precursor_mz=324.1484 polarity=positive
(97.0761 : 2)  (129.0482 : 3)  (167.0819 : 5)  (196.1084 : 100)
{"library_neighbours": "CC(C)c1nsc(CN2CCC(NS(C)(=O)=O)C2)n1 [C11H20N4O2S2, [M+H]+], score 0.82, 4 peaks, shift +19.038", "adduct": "[M+H]+", "neutral_mass": "323.1416", "formula": "C14H21N5O2S", "groups": "imide; tertiary amine; urea; piperazine", "smiles": "CCN1C(=O)C2CN(Cc3nc(C(C)C)ns3)CCN2C1=O", "instrument": "Orbitrap ID-X", "collision_energy": "NCE 30"}
